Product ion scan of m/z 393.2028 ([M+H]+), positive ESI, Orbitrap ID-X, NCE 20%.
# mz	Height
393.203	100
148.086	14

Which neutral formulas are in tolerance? C13H28N8O4S (+0.3 ppm), C21H24N6O2 (-1.4 ppm), C16H24F4N6O (+1.9 ppm), C18H30F6S (-4.4 ppm); 49 CHNOPSFCl formulas within 5 ppm. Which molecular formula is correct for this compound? C21H24N6O2. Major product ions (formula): 148.086 C8H10N3+. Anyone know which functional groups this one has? amide; methoxy; benzene ring; pyrazole. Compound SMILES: n1c(-c2cccc(OC)c2)cc(C(=O)N(C)C2CN(c3ccc(C)nn3)C2)n1C.
